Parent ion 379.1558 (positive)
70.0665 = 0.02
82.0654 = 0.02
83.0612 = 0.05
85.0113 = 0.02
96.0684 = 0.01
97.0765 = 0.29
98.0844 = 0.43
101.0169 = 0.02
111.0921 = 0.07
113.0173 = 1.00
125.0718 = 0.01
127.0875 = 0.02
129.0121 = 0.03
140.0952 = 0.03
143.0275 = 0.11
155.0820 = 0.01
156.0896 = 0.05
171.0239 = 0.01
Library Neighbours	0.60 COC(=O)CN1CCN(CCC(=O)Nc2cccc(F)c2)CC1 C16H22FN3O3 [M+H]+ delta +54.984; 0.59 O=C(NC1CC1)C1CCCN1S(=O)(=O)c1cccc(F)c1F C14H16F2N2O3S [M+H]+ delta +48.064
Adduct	[M+H]+
Candidate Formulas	C16H22N6O3S (+2.9 ppm), C11H29Cl2N6O2P (+4.9 ppm), C12H26Cl2F2N6O (-7.4 ppm); 112 CHNOPSFCl formulas within 10 ppm
Formula	C16H22N6O3S
Fragments	143.0275 C5H7N2OS+, 113.0173 C4H5N2S+, 111.0921 C6H11N2+, 98.0844 C5H10N2+, 97.0765 C5H9N2+
Smiles	Cc1nnc(COCC(=O)N2CCN(C)C(c3nc(C4CC4)no3)C2)s1
Instrument	Bruker timsTOF Pro 2
Collision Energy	60 eV
Ccs	185.0
